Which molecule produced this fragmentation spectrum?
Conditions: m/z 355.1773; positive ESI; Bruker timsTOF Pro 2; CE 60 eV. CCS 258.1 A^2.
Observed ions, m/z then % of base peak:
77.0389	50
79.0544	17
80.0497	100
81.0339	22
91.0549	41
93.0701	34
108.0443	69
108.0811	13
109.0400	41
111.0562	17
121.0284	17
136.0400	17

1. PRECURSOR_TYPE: [M+H]+
2. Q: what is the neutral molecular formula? C19H22N4O3
3. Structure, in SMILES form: n1nc(C2CC2)oc1C12CCCC1CN(C(=O)c1ocnc1C1CC1)C2
